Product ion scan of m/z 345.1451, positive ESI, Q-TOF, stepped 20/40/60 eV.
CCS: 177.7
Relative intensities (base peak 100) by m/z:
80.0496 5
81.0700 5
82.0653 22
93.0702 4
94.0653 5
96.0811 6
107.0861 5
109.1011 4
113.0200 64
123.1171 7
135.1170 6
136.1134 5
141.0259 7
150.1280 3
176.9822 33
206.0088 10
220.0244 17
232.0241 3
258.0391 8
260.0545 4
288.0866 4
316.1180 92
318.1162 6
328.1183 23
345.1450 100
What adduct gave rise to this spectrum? [M+H]+
Which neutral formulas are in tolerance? C16H22F2N2O2S (+2.4 ppm), C12H22F2N2O7 (-4.9 ppm), C18H20F4O2 (-6.2 ppm), C11H20F4N6S (-8.2 ppm); 70 CHNOPSFCl formulas within 10 ppm
Suggest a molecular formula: C16H22F2N2O2S
Main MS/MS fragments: 316.1180 C15H20F2NO2S+, 176.9822 C6H3F2O2S+, 113.0200 C6H3F2+
Annotation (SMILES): CC1(C)CNC1C1CCN(S(=O)(=O)c2cc(F)cc(F)c2)CC1
